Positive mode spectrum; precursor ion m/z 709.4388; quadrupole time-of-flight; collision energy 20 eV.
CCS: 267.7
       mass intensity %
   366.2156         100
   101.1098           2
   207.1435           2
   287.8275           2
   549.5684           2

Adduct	[2M+Na]+
Formula	C20H29N3O2
Precursor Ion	C40H58N6NaO4+
Fragments	366.2156 C20H29N3NaO2+
Groups	amide; aniline nitrogen; benzene ring
Smiles	O=C(CCC(=O)N1CCCN2c3ccccc3CC2C1)N(CC)CC
